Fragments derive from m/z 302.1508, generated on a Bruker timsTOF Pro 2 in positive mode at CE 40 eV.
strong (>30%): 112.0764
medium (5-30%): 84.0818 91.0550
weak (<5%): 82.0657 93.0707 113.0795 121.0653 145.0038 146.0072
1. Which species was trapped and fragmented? [M+H]+
2. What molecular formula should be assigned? C16H19N3O3
3. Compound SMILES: COc1ccccc1Cc1noc(C2CCCC(=O)N2C)n1
